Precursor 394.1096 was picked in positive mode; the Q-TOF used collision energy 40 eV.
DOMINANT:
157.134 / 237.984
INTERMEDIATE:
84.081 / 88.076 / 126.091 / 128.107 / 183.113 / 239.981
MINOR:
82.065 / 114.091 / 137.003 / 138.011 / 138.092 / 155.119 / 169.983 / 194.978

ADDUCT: [M+H]+
NEUTRAL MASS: 393.1026
PRECURSOR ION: C17H21ClN5O2S+
FRAGMENTS: 237.984 C9H5ClN3OS+; 183.113 C9H15N2O2+; 157.134 C8H17N2O+; 128.107 C7H14NO+; 126.091 C7H12NO+; 88.076 C4H10NO+; 84.081 C5H10N+; 82.065 C5H8N+
DIAGNOSTIC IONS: 84.081 = tetrahydropyridinium (piperidine type)
FORMULA: C17H20ClN5O2S
RDBE: 10
GROUPS: tertiary amine, urea, benzene ring, piperidine, morpholine, aryl chloride
SMILES: CN1CCOC2CCN(C(=O)Nc3nnc(-c4cccc(Cl)c4)s3)CC21
